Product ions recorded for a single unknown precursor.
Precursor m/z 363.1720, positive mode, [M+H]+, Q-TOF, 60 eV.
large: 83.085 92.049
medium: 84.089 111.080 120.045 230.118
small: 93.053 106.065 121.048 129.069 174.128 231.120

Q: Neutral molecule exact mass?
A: 362.1642
Q: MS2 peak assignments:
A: 230.118 C14H16NO2+, 120.045 C7H6NO+, 111.080 C7H11O+, 92.049 C6H6N+, 83.085 C6H11+
Q: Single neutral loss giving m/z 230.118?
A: C5H8FNO2
Q: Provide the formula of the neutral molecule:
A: C19H23FN2O4
Q: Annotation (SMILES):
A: C1N(C(=O)c2cccc(NC(=O)C3CCCCC3)c2)CCC1(F)C(=O)O
